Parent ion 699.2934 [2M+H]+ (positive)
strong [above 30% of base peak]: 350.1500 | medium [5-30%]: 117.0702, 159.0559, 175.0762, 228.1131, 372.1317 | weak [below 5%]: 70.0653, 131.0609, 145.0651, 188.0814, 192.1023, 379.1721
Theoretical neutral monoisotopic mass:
349.1426
Formula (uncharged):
C20H19N3O3
Deduced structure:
c12ccccc1c(CC(=O)N1CCCC1c1ccc3c(c1)OCO3)n[nH]2
Which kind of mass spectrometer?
Bruker timsTOF Pro 2
CE:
20/40/60 eV combined
CCS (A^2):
251.4
